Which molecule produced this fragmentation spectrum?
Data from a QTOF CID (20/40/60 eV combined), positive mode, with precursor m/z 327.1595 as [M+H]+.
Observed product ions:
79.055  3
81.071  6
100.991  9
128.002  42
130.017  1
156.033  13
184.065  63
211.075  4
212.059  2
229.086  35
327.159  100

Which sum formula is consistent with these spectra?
C15H23ClN4O2
Q: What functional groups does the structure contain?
amide, alcohol, aniline nitrogen, pyrimidine, aryl chloride
SMILES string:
CCN(CC)c1ncc(Cl)c(C(=O)NC2CCC(O)CC2)n1
